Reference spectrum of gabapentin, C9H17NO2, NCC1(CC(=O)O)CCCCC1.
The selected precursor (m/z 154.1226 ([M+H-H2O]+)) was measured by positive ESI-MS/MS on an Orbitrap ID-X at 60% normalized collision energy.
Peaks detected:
**major (over 30%)** 55.018 [C3H3O+]; 67.054 [C5H7+]; 91.054
**moderate (5 to 30%)** 55.054 [C4H7+]; 95.085 [C7H11+]; 93.069 [C7H9+]; 95.049 [C6H7O+]; 81.069 [C6H9+]; 69.069 [C5H9+]; 79.054 [C6H7+]; 65.038 [C5H5+]; 44.049 [C2H6N+]
**minor (up to 5%)** 80.049 [C5H6N+]; 72.044 [C3H6NO+]; 41.038 [C3H5+]; 53.038 [C4H5+]; 83.085 [C6H11+]; 44.013
